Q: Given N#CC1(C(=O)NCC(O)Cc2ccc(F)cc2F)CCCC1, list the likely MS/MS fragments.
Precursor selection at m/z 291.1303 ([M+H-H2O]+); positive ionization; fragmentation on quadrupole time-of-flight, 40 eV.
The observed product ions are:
67.054	14
94.066	20
122.061	4
127.036	100
133.046	30
151.036	11
153.052	96
Collision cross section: 165.4
